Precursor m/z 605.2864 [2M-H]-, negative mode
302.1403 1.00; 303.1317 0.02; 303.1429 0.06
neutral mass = 303.1471
formula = C17H21NO4
precursor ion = C34H41N2O8-
instrument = Bruker timsTOF Pro 2
collision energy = 20 eV
ccs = 241.8
